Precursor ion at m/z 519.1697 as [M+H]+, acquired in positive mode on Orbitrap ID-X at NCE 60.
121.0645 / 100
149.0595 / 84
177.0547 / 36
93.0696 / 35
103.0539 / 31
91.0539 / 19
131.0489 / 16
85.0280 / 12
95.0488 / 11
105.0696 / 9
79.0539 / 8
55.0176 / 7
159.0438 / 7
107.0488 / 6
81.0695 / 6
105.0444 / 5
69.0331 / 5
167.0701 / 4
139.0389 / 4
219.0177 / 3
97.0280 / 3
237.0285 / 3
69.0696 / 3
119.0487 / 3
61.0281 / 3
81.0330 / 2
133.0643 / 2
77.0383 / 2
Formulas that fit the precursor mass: C17H36Cl2F3N4O2PS (-0.3 ppm), C22H30O14 (-2.2 ppm), C18H26F4N4O9 (-2.3 ppm); 250 CHNOPSFCl formulas within 5 ppm
Give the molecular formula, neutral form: C22H30O14
Best-matching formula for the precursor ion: C22H31O14+
